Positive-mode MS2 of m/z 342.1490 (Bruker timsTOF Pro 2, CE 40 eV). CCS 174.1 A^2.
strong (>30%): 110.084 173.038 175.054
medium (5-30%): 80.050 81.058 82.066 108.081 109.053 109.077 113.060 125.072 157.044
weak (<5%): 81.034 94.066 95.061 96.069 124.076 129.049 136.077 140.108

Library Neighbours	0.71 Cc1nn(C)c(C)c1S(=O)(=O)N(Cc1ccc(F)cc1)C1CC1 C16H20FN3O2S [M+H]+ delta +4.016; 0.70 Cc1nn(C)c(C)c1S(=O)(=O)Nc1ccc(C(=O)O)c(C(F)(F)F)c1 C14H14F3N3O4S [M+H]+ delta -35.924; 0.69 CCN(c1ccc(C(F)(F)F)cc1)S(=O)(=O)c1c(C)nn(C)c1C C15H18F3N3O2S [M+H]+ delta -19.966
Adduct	[M+H]+
Formula	C15H23N3O4S
Fragments	175.054 C6H11N2O2S+; 157.044 C6H9N2OS+; 110.084 C6H10N2+
Smiles	COC(=O)C1(N(C2CC2)S(=O)(=O)c2c(C)nn(C)c2C)CCC1
